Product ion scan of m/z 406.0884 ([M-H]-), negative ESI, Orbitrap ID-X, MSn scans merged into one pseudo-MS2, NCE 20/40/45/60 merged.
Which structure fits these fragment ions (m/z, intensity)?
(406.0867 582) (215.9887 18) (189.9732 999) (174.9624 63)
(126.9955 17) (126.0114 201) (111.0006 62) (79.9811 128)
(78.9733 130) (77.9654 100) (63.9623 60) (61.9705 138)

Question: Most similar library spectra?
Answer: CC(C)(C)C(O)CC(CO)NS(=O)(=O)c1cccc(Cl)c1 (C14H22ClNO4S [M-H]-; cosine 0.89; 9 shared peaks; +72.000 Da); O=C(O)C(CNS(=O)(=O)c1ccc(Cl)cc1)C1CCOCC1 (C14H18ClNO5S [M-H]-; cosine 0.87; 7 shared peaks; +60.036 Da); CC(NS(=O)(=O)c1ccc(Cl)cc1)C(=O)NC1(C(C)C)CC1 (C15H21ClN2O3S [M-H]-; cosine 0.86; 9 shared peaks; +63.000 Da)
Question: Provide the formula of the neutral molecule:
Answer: C20H22ClNO4S
Question: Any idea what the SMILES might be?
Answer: Cc1ccc2c(c1CCC(=O)O)CCC(NS(=O)(=O)c1ccc(Cl)cc1)C2
Question: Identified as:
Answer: terutroban
